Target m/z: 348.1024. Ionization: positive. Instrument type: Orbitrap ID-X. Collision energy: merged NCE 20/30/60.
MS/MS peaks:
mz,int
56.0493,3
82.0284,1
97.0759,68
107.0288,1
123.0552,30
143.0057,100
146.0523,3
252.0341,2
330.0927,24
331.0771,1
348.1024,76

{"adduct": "[M+H]+", "formula": "C16H15ClFN5O", "smiles": "Cc1nn(C)cc1C(=O)Nc1ccn(Cc2c(F)cccc2Cl)n1"}
